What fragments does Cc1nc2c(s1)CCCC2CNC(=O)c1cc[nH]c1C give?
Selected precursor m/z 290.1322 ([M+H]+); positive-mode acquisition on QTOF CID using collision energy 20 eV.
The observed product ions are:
strong (>30%): 108.0454 183.0956 290.1326
medium (5-30%): 166.0695 209.0752
